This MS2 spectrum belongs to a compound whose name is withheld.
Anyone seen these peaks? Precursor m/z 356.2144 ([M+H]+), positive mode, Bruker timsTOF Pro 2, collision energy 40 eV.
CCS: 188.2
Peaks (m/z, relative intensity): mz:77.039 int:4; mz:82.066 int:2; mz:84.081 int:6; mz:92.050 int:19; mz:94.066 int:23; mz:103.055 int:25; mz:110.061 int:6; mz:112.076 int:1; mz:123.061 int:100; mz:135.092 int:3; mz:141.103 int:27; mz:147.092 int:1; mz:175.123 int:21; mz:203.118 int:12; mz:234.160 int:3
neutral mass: 355.2060
precursor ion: C21H27FN3O+
fragments: 175.123 C11H15N2+; 141.103 C7H13N2O+; 123.061 C8H8F+; 103.055 C8H7+; 92.050 C6H6N+
diagnostic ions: 84.081 = tetrahydropyridinium (piperidine type), 77.039 = phenyl
formula: C21H26FN3O
rdbe: 10
groups: amide, tertiary amine, benzene ring, pyridine, piperidine, aryl fluoride
smiles: CC(c1ccc(F)cc1)N(C)C(=O)C1CCCN(Cc2cccnc2)C1
